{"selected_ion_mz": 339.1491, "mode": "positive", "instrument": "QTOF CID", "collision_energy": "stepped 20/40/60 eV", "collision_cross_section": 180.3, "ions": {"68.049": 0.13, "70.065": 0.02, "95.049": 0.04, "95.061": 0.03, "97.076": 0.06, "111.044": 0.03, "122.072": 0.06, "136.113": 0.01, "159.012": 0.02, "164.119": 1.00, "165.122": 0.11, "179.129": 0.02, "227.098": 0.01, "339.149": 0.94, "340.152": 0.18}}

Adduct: [M+H]+
Candidate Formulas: C15H22N4O3S (+1.7 ppm), C14H27ClN2O3S (-3.7 ppm), C9H22ClF3N6O2 (-7.9 ppm); 53 CHNOPSFCl formulas within 10 ppm
Formula: C15H22N4O3S
Fragments: 164.119 C9H14N3+, 122.072 C6H8N3+, 68.049 C4H6N+
Smiles: Cc1cc(S(=O)(=O)NC2CCCn3nc(C(C)C)nc32)c(C)o1
